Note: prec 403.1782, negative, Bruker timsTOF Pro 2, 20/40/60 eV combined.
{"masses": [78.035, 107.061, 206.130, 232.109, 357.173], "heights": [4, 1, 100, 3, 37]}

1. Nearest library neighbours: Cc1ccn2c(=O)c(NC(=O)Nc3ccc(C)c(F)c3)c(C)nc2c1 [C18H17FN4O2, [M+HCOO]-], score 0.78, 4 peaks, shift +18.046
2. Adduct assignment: [M+HCOO]-
3. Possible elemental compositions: C19H23FN4O2 (-1.4 ppm), C20H27N2O2P (-2.8 ppm), C15H19FN10 (+6.1 ppm), C14H29F2N2O4P (-9.2 ppm); 58 CHNOPSFCl formulas within 10 ppm
4. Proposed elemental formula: C19H23FN4O2
5. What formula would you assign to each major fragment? 357.173 C19H22FN4O2-; 206.130 C11H16N3O-; 78.035 C5H4N-
6. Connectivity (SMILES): CCCC(NC(=O)NCc1ccc(F)cc1)C(=O)NCc1cccnc1
